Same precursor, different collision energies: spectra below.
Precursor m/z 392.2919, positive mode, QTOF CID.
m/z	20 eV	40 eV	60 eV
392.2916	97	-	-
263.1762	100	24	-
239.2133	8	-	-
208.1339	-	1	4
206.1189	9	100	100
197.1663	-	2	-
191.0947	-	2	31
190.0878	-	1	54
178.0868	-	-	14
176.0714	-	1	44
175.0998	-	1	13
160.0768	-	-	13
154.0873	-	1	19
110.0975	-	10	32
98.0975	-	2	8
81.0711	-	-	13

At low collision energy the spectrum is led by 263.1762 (C15H23N2O2+); at high energy, 206.1189 (C12H16NO2+) takes over.
Q: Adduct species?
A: [M+H]+
Q: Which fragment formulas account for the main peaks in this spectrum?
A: 263.1762 C15H23N2O2+; 206.1189 C12H16NO2+; 191.0947 C11H13NO2+; 190.0878 C11H12NO2+; 178.0868 C10H12NO2+; 176.0714 C10H10NO2+; 175.0998 C11H13NO+; 160.0768 C10H10NO+
Q: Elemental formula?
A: C22H37N3O3
Q: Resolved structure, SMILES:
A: COc1cc(NC2CCN(C(C)C(=O)N(C(C)C)C(C)C)CC2)cc(OC)c1
